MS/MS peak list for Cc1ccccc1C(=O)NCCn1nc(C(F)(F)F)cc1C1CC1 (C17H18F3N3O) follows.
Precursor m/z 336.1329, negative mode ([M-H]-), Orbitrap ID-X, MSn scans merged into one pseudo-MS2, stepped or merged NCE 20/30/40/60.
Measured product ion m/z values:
SHORT (≤ 5 %): 87.024 [C7H3-], 155.043 [C7H5F2N2-], 336.133 [C17H17F3N3O-] | MEDIUM (5–30 %): 127.036 | TALL (> 30 %): 107.030, 175.049 [C7H6F3N2-]
